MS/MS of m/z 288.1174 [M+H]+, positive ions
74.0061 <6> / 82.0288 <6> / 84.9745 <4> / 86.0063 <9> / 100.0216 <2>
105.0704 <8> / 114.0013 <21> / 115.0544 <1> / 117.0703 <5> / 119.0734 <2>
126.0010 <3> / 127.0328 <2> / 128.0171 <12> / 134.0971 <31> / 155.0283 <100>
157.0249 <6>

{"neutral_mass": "287.1092", "formula": "C15H17N3OS", "rdbe": "9", "smiles": "c1cccc2c1CCN(C(=O)c1c(C)nsc1NC)C2", "instrument": "Bruker timsTOF Pro 2", "collision_energy": "40 eV", "ccs": "166.4"}
